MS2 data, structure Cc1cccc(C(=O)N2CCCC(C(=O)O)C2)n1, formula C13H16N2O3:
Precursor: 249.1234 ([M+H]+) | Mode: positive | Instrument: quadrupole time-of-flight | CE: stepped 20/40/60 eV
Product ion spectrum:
92.0502 100 C6H6N+
249.1240 52 C13H17N2O3+
120.0452 27 C7H6NO+
231.1133 20 C13H15N2O2+
65.0390 10 C5H5+
138.0559 5 C7H8NO2+
203.1179 3 C12H15N2O+
84.0811 2 C5H10N+
